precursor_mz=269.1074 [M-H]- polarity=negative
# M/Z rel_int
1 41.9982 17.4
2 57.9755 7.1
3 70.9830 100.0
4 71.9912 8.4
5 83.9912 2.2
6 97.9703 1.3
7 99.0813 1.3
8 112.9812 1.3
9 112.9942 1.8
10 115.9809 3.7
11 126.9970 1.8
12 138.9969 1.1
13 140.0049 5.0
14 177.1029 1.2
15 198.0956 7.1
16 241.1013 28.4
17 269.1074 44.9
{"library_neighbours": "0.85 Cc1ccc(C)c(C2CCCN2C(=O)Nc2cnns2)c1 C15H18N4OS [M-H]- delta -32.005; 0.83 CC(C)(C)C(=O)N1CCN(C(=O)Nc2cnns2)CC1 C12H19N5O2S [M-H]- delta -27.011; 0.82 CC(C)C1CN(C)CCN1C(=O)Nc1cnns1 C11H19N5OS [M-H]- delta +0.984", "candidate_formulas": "C11H18N4O2S (-1.4 ppm), C11H24ClO3P (-1.8 ppm), C6H19ClN8S (+1.8 ppm), C13H19ClN2O2 (+4.3 ppm); 13 CHNOPSFCl formulas within 5 ppm", "formula": "C11H18N4O2S", "fragments": "41.9982 CNO-", "diagnostic_ions": "41.9982 = cyanate", "name": "3-(2-methylpropyl)-N-(1,2,3-thiadiazol-5-yl)morpholine-4-carboxamide", "smiles": "CC(C)CC1COCCN1C(=O)Nc1cnns1", "instrument": "Orbitrap ID-X, MSn scans merged into one pseudo-MS2", "collision_energy": "merged NCE 20/30/40/60"}
